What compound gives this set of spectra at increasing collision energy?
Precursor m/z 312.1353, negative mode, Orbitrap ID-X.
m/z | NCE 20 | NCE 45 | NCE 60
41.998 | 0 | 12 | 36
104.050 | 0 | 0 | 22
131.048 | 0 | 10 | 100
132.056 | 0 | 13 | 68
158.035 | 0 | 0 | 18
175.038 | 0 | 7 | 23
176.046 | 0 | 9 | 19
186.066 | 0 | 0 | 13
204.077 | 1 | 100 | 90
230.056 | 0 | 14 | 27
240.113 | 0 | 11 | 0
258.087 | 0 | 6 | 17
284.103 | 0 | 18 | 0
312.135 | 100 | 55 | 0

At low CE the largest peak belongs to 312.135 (C17H18N3O3-); by high CE, 131.048 (C7H5N3-) is largest.
Question: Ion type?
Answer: [M-H]-
Question: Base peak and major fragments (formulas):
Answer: 284.103 C15H14N3O3-, 258.087 C13H12N3O3-, 240.113 C14H14N3O-, 230.056 C11H8N3O3-, 204.077 C10H10N3O2-, 186.066 C10H8N3O-, 176.046 C8H6N3O2-, 175.038 C8H5N3O2-
Question: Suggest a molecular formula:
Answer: C17H19N3O3
Question: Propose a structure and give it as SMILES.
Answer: CCOC(=O)c1cnn2ccc(NC(=O)C3CC=CCC3)cc12
